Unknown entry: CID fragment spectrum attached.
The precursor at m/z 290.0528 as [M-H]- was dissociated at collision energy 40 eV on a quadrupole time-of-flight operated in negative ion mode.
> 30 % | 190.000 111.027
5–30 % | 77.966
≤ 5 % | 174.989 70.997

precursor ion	C11H16NO4S2-
fragments	190.000 C6H8NO2S2-, 174.989 C6H7O2S2-, 111.027 C6H7S-, 77.966 NO2S-
formula	C11H17NO4S2
groups	carboxylic acid, sulfonamide, thiophene
smiles	Cc1cc(C)c(S(=O)(=O)NC(C(=O)O)C(C)C)s1
name	(2S)-2-(3,5-dimethylthiophene-2-sulfonamido)-3-methylbutanoic acid
